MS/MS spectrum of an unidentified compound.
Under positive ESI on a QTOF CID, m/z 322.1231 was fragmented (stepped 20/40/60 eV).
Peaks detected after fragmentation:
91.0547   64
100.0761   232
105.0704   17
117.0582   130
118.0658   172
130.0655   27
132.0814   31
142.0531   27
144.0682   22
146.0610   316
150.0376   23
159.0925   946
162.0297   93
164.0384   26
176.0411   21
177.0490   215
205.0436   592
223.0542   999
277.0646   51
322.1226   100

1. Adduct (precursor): [M+H]+
2. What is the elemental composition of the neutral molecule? C15H19N3O3S
3. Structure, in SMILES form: CCNC(=O)CCS(=O)(=O)c1nccn1-c1cccc(C)c1
